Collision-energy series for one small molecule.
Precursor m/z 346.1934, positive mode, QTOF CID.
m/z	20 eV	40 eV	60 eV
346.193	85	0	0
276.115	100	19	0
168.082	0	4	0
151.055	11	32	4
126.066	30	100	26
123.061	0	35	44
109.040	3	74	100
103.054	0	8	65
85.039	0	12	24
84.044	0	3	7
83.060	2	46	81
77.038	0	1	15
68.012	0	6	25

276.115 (C14H15FN3O2+) rules the low-energy spectrum, and 109.040 (C5H5N2O+) rules the high-energy one.
Which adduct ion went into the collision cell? [M+H]+
Interpreted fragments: 276.115 C14H15FN3O2+; 151.055 C9H8FO+; 126.066 C5H8N3O+; 123.061 C8H8F+; 109.040 C5H5N2O+; 103.054 C8H7+; 83.060 C4H7N2+; 77.038 C6H5+
From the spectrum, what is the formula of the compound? C19H24FN3O2
Give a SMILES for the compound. CCC(CC)n1ncc(C(=O)NC2c3cccc(F)c3OC2C)c1C
